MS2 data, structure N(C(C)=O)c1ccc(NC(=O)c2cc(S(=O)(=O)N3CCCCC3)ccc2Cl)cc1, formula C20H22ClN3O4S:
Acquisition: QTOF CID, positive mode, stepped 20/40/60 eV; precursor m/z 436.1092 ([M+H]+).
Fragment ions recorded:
No.;m/z;INTENSITY;Annotation
1;84.081;243;C5H10N+
2;137.987;102;
3;219.032;218;
4;245.048;701;C13H10ClN2O+
5;394.099;1000;C18H21ClN3O3S+
6;436.109;153;C20H23ClN3O4S+
CCS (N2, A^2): 198.2
